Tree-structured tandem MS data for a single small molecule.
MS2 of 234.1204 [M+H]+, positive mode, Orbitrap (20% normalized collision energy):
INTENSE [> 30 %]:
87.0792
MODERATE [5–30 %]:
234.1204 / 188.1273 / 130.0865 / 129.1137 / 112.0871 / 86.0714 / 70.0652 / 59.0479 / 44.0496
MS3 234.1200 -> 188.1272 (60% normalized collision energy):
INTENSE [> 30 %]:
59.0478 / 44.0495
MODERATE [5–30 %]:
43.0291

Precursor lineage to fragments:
C7H16N5O4+ -(NO2)-> C7H16N4O2+
1. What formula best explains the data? C7H15N5O4
2. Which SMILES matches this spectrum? O(C)C(=O)C(N)CCCN=C(N)N[N+](=O)[O-]
